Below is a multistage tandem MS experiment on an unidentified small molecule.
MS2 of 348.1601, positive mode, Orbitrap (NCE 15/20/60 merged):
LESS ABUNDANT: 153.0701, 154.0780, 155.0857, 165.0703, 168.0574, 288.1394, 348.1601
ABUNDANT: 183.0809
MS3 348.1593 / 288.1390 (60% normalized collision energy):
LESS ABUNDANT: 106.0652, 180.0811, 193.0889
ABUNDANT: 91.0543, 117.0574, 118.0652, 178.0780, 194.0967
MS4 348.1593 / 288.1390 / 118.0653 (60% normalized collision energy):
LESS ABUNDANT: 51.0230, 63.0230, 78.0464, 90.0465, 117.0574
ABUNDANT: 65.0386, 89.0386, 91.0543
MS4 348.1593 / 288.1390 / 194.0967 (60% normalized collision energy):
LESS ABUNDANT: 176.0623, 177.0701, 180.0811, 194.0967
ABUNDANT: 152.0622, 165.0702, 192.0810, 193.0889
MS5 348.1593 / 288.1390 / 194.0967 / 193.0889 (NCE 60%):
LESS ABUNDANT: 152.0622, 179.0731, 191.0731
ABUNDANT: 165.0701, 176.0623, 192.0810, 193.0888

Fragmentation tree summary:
C22H22NO3+, minus C2H4O2 gives C20H18NO+, minus C12H10O gives C8H8N+
C22H22NO3+, minus C2H4O2 gives C20H18NO+, minus C6H6O gives C14H12N+, minus H gives C14H11N+
Question: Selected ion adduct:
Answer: [M+H]+
Question: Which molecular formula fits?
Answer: C22H21NO3
Question: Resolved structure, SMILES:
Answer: O=C(O)CCc1ccc(NCc2cccc(Oc3ccccc3)c2)cc1
